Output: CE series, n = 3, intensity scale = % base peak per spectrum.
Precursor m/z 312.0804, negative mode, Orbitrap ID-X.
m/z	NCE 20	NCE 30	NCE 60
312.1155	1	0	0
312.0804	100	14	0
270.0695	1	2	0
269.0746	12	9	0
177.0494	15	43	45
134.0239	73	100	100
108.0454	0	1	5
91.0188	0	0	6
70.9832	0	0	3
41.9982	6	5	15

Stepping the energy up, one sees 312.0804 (C16H14N3O2S-) lose its lead to 134.0239 (C7H4NO2-).
Adduct: [M-H]-
Fragments: 269.0746 C15H13N2OS-; 177.0494 C9H9N2S-; 134.0239 C7H4NO2-; 41.9982 CNO-
Formula: C16H15N3O2S
Smiles: c1(NC(=O)c2sc3nc(C)cc(C)c3c2N)cccc(O)c1
